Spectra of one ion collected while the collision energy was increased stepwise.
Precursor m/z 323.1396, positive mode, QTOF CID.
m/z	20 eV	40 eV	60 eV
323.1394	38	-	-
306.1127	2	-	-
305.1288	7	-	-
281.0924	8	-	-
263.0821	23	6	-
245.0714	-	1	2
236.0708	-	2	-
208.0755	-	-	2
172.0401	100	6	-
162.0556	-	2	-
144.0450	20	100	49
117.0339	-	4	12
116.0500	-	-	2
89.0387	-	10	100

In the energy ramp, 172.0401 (C10H6NO2+) starts as the base peak and 89.0387 (C7H5+) ends as it.
Question: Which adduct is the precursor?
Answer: [M+H]+
Question: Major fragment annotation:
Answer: 263.0821 C16H11N2O2+; 172.0401 C10H6NO2+; 144.0450 C9H6NO+; 117.0339 C8H5O+; 89.0387 C7H5+
Question: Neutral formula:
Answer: C19H18N2O3
Question: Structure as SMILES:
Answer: CCCOc1ccccc1NC(=O)c1cc2ccccc2c(=O)[nH]1
